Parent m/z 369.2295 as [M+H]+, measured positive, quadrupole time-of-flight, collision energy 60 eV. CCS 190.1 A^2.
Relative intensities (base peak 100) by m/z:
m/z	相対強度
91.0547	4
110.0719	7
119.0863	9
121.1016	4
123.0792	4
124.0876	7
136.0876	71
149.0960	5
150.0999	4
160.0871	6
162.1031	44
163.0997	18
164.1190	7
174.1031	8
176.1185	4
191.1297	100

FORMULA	C21H28N4O2
NAME	1-[3-(5-cyclopropyl-1H-1,2,4-triazol-3-yl)piperidin-1-yl]-2-(2,4,6-trimethylphenoxy)ethan-1-one
SMILES	Cc1cc(C)c(OCC(=O)N2CCCC(c3n[nH]c(C4CC4)n3)C2)c(C)c1
